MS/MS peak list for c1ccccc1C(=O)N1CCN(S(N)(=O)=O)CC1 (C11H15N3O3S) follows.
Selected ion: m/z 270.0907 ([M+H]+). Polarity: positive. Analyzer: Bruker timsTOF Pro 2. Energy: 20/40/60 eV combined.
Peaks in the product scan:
strong (>30%): 77.039 [C6H5+] 105.034 [C7H5O+]
medium (5-30%): 191.119 [C11H15N2O+]
weak (<5%): 270.091 [C11H16N3O3S+]
CCS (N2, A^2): 156.1
